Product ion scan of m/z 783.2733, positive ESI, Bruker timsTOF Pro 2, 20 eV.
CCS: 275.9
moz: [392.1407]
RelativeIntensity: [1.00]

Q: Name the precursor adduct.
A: [2M+H]+
Q: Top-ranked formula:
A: C22H18FN3O3
Q: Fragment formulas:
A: 392.1407 C22H19FN3O3+
Q: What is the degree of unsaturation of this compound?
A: 15
